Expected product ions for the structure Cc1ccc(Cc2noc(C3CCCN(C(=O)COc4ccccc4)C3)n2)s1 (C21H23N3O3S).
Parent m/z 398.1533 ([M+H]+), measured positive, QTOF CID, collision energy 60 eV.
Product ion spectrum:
M/Z	RelativeIntensity (%)	Ion
67.0552	4	C5H7+
77.0393	30	C6H5+
79.0547	6	C6H7+
84.0815	2	C5H10N+
94.0658	8	C6H8N+
96.0816	3	C6H10N+
107.0498	7	C7H7O+
111.0268	100	C6H7S+
113.0298	8
126.0379	3
136.0222	3
152.0716	2	C8H10NO2+
153.0491	4	C7H9N2S+
Collision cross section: 188.8
